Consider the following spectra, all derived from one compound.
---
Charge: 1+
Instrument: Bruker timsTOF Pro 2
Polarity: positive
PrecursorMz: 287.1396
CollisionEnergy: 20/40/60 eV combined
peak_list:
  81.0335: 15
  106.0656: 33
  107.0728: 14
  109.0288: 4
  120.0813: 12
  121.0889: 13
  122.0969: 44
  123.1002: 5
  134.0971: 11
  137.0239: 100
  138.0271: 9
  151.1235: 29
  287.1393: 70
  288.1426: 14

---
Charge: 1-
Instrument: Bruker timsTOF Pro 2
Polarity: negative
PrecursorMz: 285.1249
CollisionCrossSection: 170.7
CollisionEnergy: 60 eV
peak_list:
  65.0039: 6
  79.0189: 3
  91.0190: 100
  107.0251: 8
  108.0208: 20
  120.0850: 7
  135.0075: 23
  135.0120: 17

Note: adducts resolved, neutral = 286.1323 from 287.1396 as [M+H]+; 286.1322 from 285.1249 as [M-H]-.
Top-ranked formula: C16H18N2O3. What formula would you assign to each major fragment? from the [M-H]- precursor, 135.0075 C7H3O3-; 108.0208 C6H4O2-; 91.0190 C6H3O-; 79.0189 C5H3O-. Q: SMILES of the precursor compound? CC(C)(CNC(=O)c1ccc(O)cc1O)c1ccncc1.
